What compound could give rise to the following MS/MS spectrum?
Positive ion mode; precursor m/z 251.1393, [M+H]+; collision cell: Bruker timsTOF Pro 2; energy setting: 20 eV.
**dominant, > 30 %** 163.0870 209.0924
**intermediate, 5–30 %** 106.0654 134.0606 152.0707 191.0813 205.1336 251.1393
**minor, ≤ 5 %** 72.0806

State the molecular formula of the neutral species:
C13H18N2O3
Key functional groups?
carboxylic acid, amide, pyridine
Structural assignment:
CCc1ccnc(C(=O)N(CC(=O)O)C(C)C)c1
